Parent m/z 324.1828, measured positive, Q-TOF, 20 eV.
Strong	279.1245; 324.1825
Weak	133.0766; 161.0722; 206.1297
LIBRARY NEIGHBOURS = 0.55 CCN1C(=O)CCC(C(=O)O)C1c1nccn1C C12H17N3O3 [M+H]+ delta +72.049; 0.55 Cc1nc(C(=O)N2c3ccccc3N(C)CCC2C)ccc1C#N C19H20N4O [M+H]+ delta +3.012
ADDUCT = [M+H]+
FORMULA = C18H21N5O
RDBE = 11
GROUPS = amide, aniline nitrogen, nitrile, benzene ring, piperidine, pyrazole
SMILES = CN(C)C(=O)c1c[nH]nc1C1CCCN(c2ccc(C#N)cc2)C1
